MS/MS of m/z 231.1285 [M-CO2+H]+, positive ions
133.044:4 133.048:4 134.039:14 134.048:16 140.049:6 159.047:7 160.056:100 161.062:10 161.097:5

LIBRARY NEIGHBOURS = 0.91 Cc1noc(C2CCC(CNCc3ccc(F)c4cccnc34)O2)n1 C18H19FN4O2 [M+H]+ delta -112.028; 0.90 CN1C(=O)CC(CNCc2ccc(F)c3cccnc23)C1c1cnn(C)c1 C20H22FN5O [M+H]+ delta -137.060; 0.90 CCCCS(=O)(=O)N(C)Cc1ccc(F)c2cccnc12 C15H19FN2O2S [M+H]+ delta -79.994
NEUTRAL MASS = 274.1118
FORMULA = C15H15FN2O2
GROUPS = carboxylic acid, tertiary amine, benzene ring, pyridine, pyrrolidine, aryl fluoride
SMILES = O=C(O)C1CCCN1Cc1ccc(F)c2cccnc12
INSTRUMENT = Bruker timsTOF Pro 2
COLLISION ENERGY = 40 eV
CCS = 146.4
